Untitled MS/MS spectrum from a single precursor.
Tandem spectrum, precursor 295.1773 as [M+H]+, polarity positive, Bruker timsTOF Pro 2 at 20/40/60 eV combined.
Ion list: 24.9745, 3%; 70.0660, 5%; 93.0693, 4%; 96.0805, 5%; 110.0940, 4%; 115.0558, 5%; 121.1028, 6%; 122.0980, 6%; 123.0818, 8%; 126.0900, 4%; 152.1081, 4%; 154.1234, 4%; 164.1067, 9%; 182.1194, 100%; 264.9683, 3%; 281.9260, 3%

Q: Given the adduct [M+H]+, what is the neutral mass? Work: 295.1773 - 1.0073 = 294.1700 Da.
There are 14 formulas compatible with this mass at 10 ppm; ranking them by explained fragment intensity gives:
C14H22N4O3 +2.8 ppm, 79%
C8H23N8O2P +6.3 ppm, 79%
C9H23ClN8O +5.7 ppm, 63%
Equal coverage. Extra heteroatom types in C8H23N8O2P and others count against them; C14H22N4O3 stands (+2.8 ppm, RDBE 6).
Candidate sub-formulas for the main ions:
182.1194 C10H16NO2+, loss of C4H7N3O
123.0818 C8H11O+, loss of C6H12N4O2
122.0980 C8H12N+, loss of C6H11N3O3
121.1028 C9H13+, loss of C5H10N4O3
96.0805 C6H10N+, loss of C8H13N3O3
Correct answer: Cc1nonc1CNC(=O)N1CCC(C2CCOCC2)C1 with formula C14H22N4O3
This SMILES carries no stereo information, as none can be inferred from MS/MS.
